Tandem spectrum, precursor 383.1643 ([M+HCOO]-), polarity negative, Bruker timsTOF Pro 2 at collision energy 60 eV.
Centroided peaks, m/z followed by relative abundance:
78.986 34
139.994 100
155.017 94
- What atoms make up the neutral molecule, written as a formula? C17H26N2O3S
- What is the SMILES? CCC1CCCCN1CCNC(=O)c1ccc(S(C)(=O)=O)cc1
